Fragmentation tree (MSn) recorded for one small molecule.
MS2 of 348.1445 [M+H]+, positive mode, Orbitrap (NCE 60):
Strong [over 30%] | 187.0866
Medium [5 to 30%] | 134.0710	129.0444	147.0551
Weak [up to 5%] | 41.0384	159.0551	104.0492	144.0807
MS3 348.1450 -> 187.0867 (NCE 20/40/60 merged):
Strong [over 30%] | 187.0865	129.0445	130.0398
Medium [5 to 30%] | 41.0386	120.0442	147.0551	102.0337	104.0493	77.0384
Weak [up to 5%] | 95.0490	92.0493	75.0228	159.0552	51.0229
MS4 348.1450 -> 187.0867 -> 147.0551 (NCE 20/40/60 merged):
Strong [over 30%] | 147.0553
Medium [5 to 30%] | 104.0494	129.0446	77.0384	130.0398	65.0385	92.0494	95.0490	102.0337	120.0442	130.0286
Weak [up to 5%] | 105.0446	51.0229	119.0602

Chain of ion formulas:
C19H18N5O2+ -(C8H7N3O)-> C11H11N2O+ -(C3H4)-> C8H7N2O+
Candidate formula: C19H17N5O2
Which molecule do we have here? N-(1H-benzimidazol-2-yl)-2-(4-oxoquinazolin-3(4H)-yl)butanamide
Give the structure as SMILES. CCC(C(=O)Nc1nc2ccccc2[nH]1)n1cnc2ccccc2c1=O
